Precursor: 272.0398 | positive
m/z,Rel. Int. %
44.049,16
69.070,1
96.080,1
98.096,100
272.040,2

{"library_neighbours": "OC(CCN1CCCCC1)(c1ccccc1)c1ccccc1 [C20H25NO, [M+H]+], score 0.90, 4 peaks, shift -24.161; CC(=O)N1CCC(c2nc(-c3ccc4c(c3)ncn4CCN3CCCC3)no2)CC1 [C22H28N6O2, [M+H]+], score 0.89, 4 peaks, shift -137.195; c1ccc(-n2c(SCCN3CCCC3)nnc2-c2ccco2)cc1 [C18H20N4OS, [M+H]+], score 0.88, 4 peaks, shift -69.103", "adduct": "[M+H]+", "formula": "C10H14BrN3O", "fragments": "98.096 C6H12N+; 44.049 C2H6N+", "smiles": "Brc1cnc(OCC2CCCNC2)nc1", "instrument": "Orbitrap ID-X", "collision_energy": "NCE 30%"}
